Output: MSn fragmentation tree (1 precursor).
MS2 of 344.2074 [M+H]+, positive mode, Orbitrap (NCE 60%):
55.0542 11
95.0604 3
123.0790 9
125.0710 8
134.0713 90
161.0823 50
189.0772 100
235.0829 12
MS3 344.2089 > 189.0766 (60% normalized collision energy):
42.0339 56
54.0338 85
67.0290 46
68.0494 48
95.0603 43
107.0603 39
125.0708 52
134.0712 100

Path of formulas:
C18H26N5O2+ -(C9H17NO)-> C9H9N4O+
{"formula": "C18H25N5O2", "smiles": "CCN(C(=O)c1cc(=O)n(-c2nc(C)cc(C)n2)[nH]1)C1CCCCC1"}
